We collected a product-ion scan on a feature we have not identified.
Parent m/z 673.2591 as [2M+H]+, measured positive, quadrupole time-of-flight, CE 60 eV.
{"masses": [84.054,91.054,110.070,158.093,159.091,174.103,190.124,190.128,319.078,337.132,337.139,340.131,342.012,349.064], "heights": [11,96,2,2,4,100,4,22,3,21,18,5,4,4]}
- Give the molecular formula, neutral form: C15H20N4O3S
- SMILES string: COC1CC(c2nncn2C)N(S(=O)(=O)Cc2ccccc2)C1
- What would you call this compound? 3-[(2S,4R)-4-methoxy-1-phenylmethanesulfonylpyrrolidin-2-yl]-4-methyl-4H-1,2,4-triazole
